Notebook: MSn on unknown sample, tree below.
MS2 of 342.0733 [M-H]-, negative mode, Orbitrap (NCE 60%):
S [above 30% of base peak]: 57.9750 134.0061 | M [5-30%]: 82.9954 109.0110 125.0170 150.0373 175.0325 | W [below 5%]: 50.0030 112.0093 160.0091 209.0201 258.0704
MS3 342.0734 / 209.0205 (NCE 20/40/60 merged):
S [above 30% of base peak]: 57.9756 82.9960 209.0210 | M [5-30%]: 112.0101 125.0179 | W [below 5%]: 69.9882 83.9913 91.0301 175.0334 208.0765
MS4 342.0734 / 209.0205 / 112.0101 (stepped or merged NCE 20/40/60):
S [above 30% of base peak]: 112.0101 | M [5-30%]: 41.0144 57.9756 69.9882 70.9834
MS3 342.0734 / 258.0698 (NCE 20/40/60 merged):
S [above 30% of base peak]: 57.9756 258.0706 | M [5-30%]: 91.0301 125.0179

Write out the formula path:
C17H16N3OS2-, minus C8H7NO gives C9H9N2S2-, minus C5H5S gives C4H4N2S-
C17H16N3OS2-, minus C4H4S gives C13H12N3OS-
formula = C17H17N3OS2
smiles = CC1=C(C(=O)Nc2ccccc2C)C(c2cccs2)NC(=S)N1
